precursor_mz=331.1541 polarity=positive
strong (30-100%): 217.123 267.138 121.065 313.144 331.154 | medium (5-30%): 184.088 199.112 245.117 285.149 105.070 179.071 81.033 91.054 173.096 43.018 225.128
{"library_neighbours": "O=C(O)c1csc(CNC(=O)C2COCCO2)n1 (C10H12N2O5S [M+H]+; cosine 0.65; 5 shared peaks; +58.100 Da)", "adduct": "[M+H]+", "neutral_mass": "330.1467", "candidate_formulas": "C19H22O5 (+0.3 ppm), C10H24F2N6S2 (-1.1 ppm), C14H23ClN4O3 (+2.9 ppm), C16H23FO6 (-3.2 ppm), C13H23N4O4P (+3.4 ppm); 25 CHNOPSFCl formulas within 5 ppm", "formula": "C19H22O5", "neutral_losses": "H2O (water) to 313.144; CH2O2 (formic acid (or H2O + CO)) to 285.149", "class": "Prenol lipids / Terpene lactones", "np_class": "Terpenoids / Diterpenoids", "smiles": "CC1=CC(=O)CC2C1(O)CCC(C)C21CC(c2ccoc2)OC1=O", "name": "5'-(furan-3-yl)-4a-hydroxy-4,7-dimethylspiro[5,6,7,8a-tetrahydro-1H-naphthalene-8,3'-oxolane]-2,2'-dione", "instrument": "Orbitrap ID-X", "collision_energy": "stepped or merged NCE 15/20/60"}
